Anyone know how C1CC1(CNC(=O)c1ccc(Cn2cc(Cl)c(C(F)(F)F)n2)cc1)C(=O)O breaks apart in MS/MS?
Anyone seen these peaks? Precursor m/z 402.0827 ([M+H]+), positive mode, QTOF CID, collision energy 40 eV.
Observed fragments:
| m/z | intensity [%] | assignment |
| :-: | :-: | :-: |
| 287.0199 | 100 | C12H7ClF3N2O+ |
| 259.0248 | 10 | C11H7ClF3N2+ |
| 239.0188 | 7 |  |
| 89.0392 | 5 |  |
| 105.0339 | 3 | C7H5O+ |
| 251.0437 | 2 |  |
Collision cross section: 198.7
